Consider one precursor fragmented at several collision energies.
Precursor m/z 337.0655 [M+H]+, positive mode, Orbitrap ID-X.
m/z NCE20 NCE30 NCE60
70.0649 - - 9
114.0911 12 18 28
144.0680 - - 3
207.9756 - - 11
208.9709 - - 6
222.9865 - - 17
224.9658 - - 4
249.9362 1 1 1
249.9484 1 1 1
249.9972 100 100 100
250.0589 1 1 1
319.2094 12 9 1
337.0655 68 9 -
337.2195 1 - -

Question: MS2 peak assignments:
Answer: 249.9972 C10H9BrN3+; 114.0911 C6H12NO+
Question: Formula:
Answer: C14H17BrN4O
Question: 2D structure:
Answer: Brc1ccc2nc(NCCN3CCOCC3)ncc2c1
